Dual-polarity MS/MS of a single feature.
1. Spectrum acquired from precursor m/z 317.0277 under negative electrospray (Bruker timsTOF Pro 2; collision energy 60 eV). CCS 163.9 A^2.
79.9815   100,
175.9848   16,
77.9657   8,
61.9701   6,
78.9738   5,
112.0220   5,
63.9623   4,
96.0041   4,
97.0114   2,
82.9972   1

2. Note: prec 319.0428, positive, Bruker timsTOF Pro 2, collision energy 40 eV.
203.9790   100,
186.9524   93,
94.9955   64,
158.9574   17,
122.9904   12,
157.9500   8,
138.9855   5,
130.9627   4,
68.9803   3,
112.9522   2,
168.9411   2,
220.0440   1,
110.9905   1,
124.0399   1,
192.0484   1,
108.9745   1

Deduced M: 318.0350 from 317.0277 as [M-H]-; 318.0355 from 319.0428 as [M+H]+.
Top-ranked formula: C11H14N2O5S2. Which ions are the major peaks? from the [M-H]- precursor, 175.9848 C5H6NO2S2-; 79.9815 H2NO2S-; 78.9738 HNO2S-; 77.9657 NO2S-; 61.9701 NOS-. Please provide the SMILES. Cc1sc(C(=O)N2CCC(C(=O)O)C2)cc1S(N)(=O)=O.
